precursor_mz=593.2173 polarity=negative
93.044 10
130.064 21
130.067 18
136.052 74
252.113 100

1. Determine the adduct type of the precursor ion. [2M-H]-
2. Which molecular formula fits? C16H15N3O3
3. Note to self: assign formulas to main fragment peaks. 252.113 C15H14N3O-; 136.052 C6H6N3O-; 130.067 C9H8N-
4. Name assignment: 3-(5-methylpyrazine-2-amido)-2,3-dihydro-1H-indene-1-carboxylic acid
5. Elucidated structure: Cc1cnc(C(=O)NC2CC(C(=O)O)c3ccccc32)cn1
6. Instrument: Bruker timsTOF Pro 2
7. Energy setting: 60 eV
8. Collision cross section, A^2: 240.2
